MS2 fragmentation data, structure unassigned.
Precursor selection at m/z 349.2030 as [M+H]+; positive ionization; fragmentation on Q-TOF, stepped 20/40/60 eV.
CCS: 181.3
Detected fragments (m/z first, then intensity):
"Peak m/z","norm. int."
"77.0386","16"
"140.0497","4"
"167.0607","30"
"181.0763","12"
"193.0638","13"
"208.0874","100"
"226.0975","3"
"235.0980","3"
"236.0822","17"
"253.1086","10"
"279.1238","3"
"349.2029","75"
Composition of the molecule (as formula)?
C21H24N4O
Annotation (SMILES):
Cc1nn(-c2ccccc2)c2nc(C(=O)N3C(C)CCCC3C)ccc12
Name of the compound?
(2R,6S)-2,6-dimethyl-1-{3-methyl-1-phenyl-1H-pyrazolo[3,4-b]pyridine-6-carbonyl}piperidine
